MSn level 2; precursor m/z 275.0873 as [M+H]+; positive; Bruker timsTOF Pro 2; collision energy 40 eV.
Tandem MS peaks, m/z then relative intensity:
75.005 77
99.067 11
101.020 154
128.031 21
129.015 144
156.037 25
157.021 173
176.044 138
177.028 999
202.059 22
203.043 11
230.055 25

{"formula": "C9H9F3N6O", "groups": "amide, pyrazole, trifluoromethyl", "smiles": "FC(F)(F)c1n[nH]c(C(=O)NCc2c[nH]nn2)c1C"}
